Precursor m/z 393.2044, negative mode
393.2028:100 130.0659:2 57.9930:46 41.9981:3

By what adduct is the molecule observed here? [M-H]-. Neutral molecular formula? C21H26N6O2. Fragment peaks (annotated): 57.9930 CNO2-, 41.9981 CNO-. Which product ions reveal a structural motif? 41.9981 = cyanate. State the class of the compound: N-alkylindoles. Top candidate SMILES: C1CC(CNCc2cn(C)c3ccccc23)CCN1c1ncc(C(=O)NO)cn1. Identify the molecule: Quisinostat. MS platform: Orbitrap ID-X. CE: stepped or merged NCE 20/45/60.
